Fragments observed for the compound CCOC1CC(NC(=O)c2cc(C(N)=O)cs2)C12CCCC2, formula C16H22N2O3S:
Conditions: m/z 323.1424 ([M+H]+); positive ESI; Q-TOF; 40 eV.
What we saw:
171.024 3
162.045 3
153.997 100 C6H4NO2S+
152.018 2 C7H6NOS+
135.986 4 C6H2NOS+
120.008 7
110.991 10 C5H3OS+
107.086 5 C8H11+
99.002 2
91.054 4 C7H7+
79.055 17 C6H7+
70.031 3 C3H4NO+
Ion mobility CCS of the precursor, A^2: 263.1
